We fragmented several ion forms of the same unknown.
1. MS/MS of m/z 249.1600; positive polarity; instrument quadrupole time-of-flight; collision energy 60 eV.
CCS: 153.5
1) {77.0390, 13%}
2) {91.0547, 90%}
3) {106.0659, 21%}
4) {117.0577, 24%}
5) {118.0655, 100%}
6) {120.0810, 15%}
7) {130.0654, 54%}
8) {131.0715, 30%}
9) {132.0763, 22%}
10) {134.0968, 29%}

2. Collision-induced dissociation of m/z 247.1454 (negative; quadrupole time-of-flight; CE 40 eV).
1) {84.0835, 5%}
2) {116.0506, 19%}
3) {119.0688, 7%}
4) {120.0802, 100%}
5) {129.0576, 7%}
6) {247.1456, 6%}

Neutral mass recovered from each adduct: 248.1527 from 249.1600 as [M+H]+; 248.1527 from 247.1454 as [M-H]-.
formula	C14H20N2O2
fragments	from the [M+H]+ precursor, 134.0968 C9H12N+, 131.0715 C9H9N+, 130.0654 C9H8N+, 118.0655 C8H8N+, 91.0547 C7H7+
smiles	CCC(C(=O)O)N1CCN(C)c2ccccc2C1
